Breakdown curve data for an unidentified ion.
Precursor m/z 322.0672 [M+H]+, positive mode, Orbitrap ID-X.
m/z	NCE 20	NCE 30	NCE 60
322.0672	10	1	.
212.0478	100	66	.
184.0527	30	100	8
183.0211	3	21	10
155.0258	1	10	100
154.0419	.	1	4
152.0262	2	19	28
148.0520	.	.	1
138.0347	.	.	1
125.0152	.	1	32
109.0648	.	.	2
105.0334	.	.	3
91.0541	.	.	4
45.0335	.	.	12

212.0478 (C10H11ClNO2+) rules the low-energy spectrum, and 155.0258 (C8H8ClO+) rules the high-energy one.
{"fragments": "212.0478 C10H11ClNO2+, 184.0527 C9H11ClNO+, 183.0211 C9H8ClO2+, 155.0258 C8H8ClO+, 152.0262 C8H7ClN+, 125.0152 C7H6Cl+, 45.0335 C2H5O+", "formula": "C16H16ClNO2S", "smiles": "COC(=O)C(c1ccccc1Cl)N1CCc2sccc2C1", "name": "clopidogrel"}
